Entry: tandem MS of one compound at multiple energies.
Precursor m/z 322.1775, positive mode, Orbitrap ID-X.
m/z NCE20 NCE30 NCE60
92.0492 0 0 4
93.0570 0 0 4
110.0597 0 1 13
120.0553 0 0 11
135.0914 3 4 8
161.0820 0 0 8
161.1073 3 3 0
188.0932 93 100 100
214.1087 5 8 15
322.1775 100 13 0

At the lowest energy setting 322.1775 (C17H20N7+) is the base peak; at the highest, 188.0932 (C9H10N5+) is.
- Name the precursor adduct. [M+H]+
- Identify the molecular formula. C17H19N7
- Structure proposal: c1ccc(CN2CCN(c3ccc(-n4cccn4)nn3)CC2)nc1
